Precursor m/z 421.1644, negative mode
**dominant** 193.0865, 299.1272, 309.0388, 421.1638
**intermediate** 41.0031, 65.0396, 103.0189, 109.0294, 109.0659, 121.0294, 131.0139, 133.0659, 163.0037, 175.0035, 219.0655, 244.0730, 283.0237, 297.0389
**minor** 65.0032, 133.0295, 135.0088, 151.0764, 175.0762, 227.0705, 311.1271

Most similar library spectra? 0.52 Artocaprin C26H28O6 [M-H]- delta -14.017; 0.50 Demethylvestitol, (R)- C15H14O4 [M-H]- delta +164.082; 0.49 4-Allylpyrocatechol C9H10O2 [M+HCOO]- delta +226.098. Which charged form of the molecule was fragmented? [M-H]-. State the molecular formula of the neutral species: C25H26O6. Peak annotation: 309.0388 C17H9O6-, 299.1272 C18H19O4-, 297.0389 C16H9O6-, 283.0237 C15H7O6-, 244.0730 C14H12O4-, 227.0705 C14H11O3-, 109.0294 C6H5O2-, 65.0396 C5H5-. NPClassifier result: Shikimates and Phenylpropanoids / Flavonoids. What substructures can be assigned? phenol; benzene ring; prenyl. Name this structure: Mulberrin. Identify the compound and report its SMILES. CC(C)=CCc1c(-c2ccc(O)cc2O)oc2c(CC=C(C)C)c(O)cc(O)c2c1=O. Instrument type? Orbitrap ID-X, MSn scans merged into one pseudo-MS2. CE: merged NCE 20/40/45/60.
